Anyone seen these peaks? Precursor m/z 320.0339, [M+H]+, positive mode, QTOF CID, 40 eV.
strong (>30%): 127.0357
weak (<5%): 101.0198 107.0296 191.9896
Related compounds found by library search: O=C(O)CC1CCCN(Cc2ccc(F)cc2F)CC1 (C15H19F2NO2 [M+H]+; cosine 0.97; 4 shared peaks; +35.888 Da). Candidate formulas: C11H11F2N3O2S2 (+1.7 ppm), C7H7F5N5O2P (+2.7 ppm), C6H12ClF2N7S2 (+4.4 ppm), C11H6FN7O2S (-6.7 ppm), C15H7F2NO5 (-8.2 ppm); 76 CHNOPSFCl formulas within 10 ppm. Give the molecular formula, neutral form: C11H11F2N3O2S2. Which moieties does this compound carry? sulfonamide; benzene ring; thiazole; aryl fluoride. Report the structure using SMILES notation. CN(Cc1ccc(F)c(F)c1)c1ncc(S(N)(=O)=O)s1.
